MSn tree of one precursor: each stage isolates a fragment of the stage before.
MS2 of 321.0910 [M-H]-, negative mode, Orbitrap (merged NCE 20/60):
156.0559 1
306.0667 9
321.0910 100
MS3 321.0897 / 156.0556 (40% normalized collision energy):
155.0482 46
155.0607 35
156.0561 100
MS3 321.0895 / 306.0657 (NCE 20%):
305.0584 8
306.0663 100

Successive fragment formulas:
C18H14ClN4-, minus CH3 gives C17H11ClN4-
What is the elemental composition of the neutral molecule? C18H15ClN4. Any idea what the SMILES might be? Cc1cc2c(cc1Cl)Nc1cc(-c3ccccc3)nnc1N2C. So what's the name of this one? 7-chloro-8,10-dimethyl-3-phenyl-5,10-dihydropyridazino[3,4-b]quinoxaline.
